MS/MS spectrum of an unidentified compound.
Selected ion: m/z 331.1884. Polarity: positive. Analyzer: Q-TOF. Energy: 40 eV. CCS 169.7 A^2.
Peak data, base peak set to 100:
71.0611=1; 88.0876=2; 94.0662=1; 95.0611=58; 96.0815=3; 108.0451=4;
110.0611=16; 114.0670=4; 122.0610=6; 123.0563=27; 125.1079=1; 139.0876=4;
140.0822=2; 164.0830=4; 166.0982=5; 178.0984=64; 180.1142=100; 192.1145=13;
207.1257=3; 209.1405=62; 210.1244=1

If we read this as [M+H]+, the neutral should be 331.1884 - 1.0073 = 330.1811 Da.
Of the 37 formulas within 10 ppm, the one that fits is C16H22N6O2 (+2.1 ppm, RDBE 9).
Explaining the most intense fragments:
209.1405 C10H17N4O+, loss of C6H6N2O
180.1142 C9H14N3O+, loss of C7H9N3O
178.0984 C9H12N3O+, loss of C7H11N3O
123.0563 C6H7N2O+, loss of C10H16N4O
95.0611 C5H7N2+, loss of C11H16N4O2
The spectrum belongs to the C16H22N6O2 compound CN(C)c1nc(O)cc(C2CCN(C(=O)Cc3ccn(C)n3)C2)n1.
